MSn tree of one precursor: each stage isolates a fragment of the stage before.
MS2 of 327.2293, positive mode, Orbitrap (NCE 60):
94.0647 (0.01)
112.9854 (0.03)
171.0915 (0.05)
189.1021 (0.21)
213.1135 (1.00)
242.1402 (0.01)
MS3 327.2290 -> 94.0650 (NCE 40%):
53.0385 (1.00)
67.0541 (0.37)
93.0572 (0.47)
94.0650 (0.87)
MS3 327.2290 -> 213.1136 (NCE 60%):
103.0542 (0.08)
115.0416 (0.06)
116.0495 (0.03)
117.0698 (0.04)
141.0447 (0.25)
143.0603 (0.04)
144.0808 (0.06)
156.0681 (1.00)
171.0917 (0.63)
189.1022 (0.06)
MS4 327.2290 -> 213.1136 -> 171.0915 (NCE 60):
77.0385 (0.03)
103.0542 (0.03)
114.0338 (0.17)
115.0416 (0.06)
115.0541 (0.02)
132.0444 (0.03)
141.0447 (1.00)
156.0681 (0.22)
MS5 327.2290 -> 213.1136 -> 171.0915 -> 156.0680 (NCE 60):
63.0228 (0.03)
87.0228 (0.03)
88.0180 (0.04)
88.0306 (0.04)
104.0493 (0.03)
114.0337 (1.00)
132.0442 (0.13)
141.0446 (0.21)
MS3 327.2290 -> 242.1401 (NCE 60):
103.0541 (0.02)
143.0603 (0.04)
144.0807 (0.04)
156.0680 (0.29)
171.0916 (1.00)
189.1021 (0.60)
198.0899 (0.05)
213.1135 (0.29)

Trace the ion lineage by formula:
C18H27N6+ -(C12H19N5)-> C6H8N+
C18H27N6+ -(C6H14N2)-> C12H13N4+ -(CH2N2)-> C11H11N2+ -(CH3)-> C10H8N2+
C18H27N6+ -(C5H11N)-> C13H16N5+
{"adduct": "[M+H]+", "formula": "C18H26N6", "smiles": "C(C)CCN1CN=C(Nc2nc(C)c3cc(CC)ccc3n2)NC1"}
